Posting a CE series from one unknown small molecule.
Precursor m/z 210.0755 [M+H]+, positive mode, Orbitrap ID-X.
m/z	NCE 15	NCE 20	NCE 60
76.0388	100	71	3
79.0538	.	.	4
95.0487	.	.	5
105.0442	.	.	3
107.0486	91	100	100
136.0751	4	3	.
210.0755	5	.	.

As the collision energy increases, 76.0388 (C2H6NO2+) gives way to 107.0486 (C7H7O+) as the dominant ion.
Q: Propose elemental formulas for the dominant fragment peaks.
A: 107.0486 C7H7O+, 76.0388 C2H6NO2+
Q: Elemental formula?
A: C10H11NO4
Q: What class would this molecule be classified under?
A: Organic acids and derivatives / Carboxylic acids and derivatives
Q: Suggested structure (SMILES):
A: O=C(O)CNC(=O)Cc1ccc(O)cc1
Q: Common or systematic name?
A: 4-Hydroxyphenylacetylglycine
